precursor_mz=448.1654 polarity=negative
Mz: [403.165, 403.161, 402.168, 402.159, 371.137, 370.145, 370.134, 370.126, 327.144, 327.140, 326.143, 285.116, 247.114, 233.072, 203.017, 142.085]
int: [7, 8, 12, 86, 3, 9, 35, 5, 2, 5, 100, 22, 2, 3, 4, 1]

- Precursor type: [M+HCOO]-
- Elemental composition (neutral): C21H26ClN3O3
- Anyone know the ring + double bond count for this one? 10
- Translate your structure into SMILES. n1c(C)c(CC(=O)NC2(C(=O)OC)CCCCC2)c(C)n1-c1ccc(Cl)cc1
- Which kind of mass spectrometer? Bruker timsTOF Pro 2
- Collision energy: stepped 20/40 eV
- Collision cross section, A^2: 211.0
